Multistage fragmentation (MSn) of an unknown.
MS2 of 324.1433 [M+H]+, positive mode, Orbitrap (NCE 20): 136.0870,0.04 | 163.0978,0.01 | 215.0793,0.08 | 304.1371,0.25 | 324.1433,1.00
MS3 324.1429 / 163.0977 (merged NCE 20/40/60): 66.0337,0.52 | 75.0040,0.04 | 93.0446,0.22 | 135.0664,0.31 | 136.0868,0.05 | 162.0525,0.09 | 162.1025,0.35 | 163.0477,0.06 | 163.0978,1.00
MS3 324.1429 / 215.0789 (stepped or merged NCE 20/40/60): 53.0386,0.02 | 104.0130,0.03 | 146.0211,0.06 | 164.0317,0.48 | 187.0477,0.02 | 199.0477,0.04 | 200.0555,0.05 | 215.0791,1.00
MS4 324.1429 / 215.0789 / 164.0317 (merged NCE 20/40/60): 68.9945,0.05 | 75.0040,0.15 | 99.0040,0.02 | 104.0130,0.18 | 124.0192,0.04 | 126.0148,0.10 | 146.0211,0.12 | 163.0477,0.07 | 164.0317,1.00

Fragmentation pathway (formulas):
C15H17F3N5+, minus C7H6F3N gives C8H11N4+
C15H17F3N5+, minus C5H7N3 gives C10H10F3N2+, minus CH6FN gives C9H4F2N+
{"formula": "C15H16F3N5", "smiles": "Cc1cncnc1N1CCN(c2ccc(C(F)(F)F)cn2)CC1"}
